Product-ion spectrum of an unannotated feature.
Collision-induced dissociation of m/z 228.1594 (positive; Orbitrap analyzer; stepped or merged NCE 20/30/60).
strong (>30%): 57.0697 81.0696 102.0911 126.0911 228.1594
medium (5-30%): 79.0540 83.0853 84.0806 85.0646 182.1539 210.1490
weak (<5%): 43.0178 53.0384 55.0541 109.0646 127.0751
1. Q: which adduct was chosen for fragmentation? [M+H]+
2. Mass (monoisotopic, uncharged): 227.1521
3. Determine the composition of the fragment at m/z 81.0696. C6H9+
4. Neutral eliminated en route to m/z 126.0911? C5H10O2
5. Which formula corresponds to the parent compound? C12H21NO3
6. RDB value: 3
7. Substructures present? carboxylic acid, amide
8. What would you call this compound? 4-(2,2-dimethylpropanamido)cyclohexane-1-carboxylic acid
9. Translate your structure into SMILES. CC(C)(C)C(=O)NC1CCC(C(=O)O)CC1
